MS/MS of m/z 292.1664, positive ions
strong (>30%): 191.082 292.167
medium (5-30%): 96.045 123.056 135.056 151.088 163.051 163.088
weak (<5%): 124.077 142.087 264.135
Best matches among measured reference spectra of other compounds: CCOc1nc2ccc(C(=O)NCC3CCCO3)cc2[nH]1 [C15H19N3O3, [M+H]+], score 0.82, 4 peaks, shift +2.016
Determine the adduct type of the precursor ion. [M+H]+
Proposed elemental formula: C15H21N3O3
Interpreted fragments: 191.082 C10H11N2O2+, 163.088 C9H11N2O+, 163.051 C8H7N2O2+, 151.088 C8H11N2O+, 142.087 C7H12NO2+, 135.056 C7H7N2O+, 123.056 C6H7N2O+, 96.045 C5H6NO+
Double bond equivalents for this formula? 7
Which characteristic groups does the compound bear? amide; pyrimidine
Resolved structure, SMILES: O=C(Cn1cnc(C2CCC2)cc1=O)NCC1CCCO1
Instrument: Bruker timsTOF Pro 2
Collision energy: 20/40/60 eV combined
Collision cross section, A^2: 177.4
